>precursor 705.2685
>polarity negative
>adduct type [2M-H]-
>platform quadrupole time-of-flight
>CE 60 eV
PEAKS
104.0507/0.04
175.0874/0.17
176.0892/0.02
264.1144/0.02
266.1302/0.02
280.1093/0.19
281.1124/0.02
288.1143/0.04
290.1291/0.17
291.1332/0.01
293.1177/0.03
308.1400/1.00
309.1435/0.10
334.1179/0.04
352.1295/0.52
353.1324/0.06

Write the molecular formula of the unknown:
C19H19N3O4
Annotated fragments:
352.1295 C19H18N3O4-; 334.1179 C19H16N3O3-; 308.1400 C18H18N3O2-; 290.1291 C18H16N3O-; 288.1143 C18H14N3O-; 280.1093 C16H14N3O2-; 175.0874 C10H11N2O-; 104.0507 C7H6N-
Structural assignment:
CN1CCC(=O)Nc2cc(C(=O)NCc3ccc(C(=O)O)cc3)ccc21
